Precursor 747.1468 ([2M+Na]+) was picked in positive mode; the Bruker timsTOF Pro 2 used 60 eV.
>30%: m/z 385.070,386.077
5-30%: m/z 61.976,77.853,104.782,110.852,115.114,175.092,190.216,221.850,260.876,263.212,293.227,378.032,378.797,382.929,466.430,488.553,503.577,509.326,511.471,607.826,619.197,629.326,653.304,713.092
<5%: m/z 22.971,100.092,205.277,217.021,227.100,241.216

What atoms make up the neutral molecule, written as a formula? C14H14N6O4S. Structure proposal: C1CN(C)C(=O)C1NC(=O)c1ccc2c(c1)S(=O)(=O)Nc1ncnn1-2.
